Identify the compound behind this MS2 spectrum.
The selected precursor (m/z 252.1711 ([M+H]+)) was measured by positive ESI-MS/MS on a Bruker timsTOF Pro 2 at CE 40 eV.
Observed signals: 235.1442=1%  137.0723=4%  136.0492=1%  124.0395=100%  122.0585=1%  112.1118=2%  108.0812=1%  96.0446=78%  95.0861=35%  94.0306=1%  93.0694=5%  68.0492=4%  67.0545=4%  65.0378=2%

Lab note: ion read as [M+H]+, so M = 252.1711 - 1.0073 = 251.1638 Da.
Only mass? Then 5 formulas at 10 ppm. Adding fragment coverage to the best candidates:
C13H21N3O2 +1.8 ppm, 100%
C10H22FN3O3 -2.8 ppm, 4%
C11H26NO3P -4.8 ppm, 3%
C8H22ClN7 +5.2 ppm, 45%
C12H26ClNO2 -5.5 ppm, 2%
Taking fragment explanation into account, C13H21N3O2 ranks highest (+1.8 ppm; RDBE 5).
Product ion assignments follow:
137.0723 C7H9N2O+, loss of C6H13NO
124.0395 C6H6NO2+, loss of C7H16N2
96.0446 C5H6NO+, loss of C8H16N2O
95.0861 C7H11+, loss of C6H11N3O2
93.0694 C7H9+, loss of C6H13N3O2
Product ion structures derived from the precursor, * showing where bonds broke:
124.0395 *C(=O)CCc1ccon1
96.0446 *CCc1ccon1
95.0861 *CC(*)C1CCCC1
93.0694 *CC(*)C1CCCC1
Candidate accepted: C1CCCC1C(CN)NC(=O)CCc1ccon1, C13H21N3O2.
